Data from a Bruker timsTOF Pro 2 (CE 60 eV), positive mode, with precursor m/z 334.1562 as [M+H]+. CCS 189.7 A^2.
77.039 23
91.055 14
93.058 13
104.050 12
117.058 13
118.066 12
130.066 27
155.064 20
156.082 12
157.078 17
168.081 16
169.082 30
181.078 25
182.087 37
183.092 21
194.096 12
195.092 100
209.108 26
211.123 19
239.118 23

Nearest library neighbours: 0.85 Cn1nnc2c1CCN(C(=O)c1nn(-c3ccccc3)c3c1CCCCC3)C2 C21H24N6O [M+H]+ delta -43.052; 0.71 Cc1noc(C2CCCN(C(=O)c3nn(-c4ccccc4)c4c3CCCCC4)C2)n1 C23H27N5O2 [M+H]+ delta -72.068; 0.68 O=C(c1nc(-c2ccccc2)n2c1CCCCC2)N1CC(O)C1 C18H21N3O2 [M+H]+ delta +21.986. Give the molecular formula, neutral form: C20H19N3O2. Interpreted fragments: 239.118 C15H15N2O+; 209.108 C14H13N2+; 195.092 C13H11N2+; 181.078 C12H9N2+; 77.039 C6H5+. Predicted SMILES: O=C(Oc1cccnc1)c1nn(-c2ccccc2)c2c1CCCCC2.
